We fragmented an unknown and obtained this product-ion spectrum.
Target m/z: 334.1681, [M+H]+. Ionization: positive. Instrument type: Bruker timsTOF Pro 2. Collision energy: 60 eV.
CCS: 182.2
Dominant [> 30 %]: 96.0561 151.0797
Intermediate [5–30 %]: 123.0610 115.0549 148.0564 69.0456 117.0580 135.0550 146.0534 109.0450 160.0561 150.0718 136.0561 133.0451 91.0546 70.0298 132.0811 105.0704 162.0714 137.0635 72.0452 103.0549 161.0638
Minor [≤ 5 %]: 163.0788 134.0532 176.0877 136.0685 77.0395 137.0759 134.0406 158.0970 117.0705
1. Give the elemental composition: C16H20FN5O2
2. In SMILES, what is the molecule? Cc1cc(C2CN(C(=O)NCc3ncn(C)n3)CCO2)ccc1F
3. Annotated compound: 2-(4-fluoro-3-methylphenyl)-N-[(1-methyl-1H-1,2,4-triazol-3-yl)methyl]morpholine-4-carboxamide
